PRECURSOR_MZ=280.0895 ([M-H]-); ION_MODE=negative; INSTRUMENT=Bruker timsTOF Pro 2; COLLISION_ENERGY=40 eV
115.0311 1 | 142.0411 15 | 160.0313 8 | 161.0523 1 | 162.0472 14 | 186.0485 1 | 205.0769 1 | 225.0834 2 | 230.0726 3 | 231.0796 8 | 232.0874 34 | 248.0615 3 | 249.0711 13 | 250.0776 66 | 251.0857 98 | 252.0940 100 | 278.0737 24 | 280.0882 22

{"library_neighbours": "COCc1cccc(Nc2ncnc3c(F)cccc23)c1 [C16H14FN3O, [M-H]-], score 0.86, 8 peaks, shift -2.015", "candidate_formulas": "C16H12FN3O (+1.2 ppm), C9H20N3O3PS (+1.7 ppm), C13H13F2N3O2 (-2.9 ppm), C11H15N5O2S (+7.6 ppm), C12H18ClF2NO2 (-9.4 ppm); 25 CHNOPSFCl formulas within 10 ppm", "formula": "C16H12FN3O", "smiles": "Fc1cccc2c(Nc3ccc4c(c3)COC4)ncnc12", "name": "N-(1,3-dihydro-2-benzofuran-5-yl)-8-fluoroquinazolin-4-amine"}
